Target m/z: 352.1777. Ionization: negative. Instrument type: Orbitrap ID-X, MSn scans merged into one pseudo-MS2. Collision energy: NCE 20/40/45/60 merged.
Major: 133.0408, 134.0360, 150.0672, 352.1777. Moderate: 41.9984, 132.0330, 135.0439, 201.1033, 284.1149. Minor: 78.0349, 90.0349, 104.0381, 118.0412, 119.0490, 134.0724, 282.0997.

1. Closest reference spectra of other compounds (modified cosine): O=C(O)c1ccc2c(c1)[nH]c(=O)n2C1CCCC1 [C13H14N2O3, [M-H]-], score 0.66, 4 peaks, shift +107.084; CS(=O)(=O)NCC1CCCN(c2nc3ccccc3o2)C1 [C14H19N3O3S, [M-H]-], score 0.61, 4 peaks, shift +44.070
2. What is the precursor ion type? [M-H]-
3. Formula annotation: C19H23N5O2
4. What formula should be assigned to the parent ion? C19H22N5O2-
5. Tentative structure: CC(C)c1cc(NC(=O)c2ccc3c(c2)[nH]c(=O)n3C2CCCC2)n[nH]1
